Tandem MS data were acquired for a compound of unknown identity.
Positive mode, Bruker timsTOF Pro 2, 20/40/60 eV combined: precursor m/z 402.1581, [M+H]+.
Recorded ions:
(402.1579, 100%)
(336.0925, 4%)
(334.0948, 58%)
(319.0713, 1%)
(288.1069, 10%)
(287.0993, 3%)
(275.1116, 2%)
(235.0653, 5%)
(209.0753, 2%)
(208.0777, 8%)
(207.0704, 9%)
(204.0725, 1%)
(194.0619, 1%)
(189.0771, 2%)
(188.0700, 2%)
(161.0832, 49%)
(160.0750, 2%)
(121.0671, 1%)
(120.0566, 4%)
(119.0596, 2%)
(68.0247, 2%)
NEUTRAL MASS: 401.1497
FORMULA: C17H22F3N5OS
RDBE: 8
GROUPS: amide, thioether, pyrimidine, trifluoromethyl
SMILES: CSc1nc2nc(C)c(CC(=O)N(CC(F)(F)F)C(C)C3CC3)c(C)n2n1
